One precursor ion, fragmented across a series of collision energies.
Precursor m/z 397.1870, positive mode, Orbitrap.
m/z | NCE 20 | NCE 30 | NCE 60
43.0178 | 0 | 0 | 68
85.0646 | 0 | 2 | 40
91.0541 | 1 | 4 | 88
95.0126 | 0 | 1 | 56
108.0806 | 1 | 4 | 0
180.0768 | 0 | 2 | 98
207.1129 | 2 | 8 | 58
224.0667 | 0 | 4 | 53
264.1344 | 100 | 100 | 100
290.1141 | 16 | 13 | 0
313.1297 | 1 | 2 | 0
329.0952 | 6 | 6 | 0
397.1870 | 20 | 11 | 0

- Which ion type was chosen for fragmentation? [M+H]+
- Fragment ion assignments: 290.1141 C14H16N3O4+; 264.1344 C13H18N3O3+; 180.0768 C8H10N3O2+; 91.0541 C7H7+; 85.0646 C5H9O+; 43.0178 C2H3O+
- Candidate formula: C21H24N4O4
- Proposed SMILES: Cn1c(=O)c2cc(C(=O)NCc3ccccc3)n(CC3CCCO3)c2n(C)c1=O
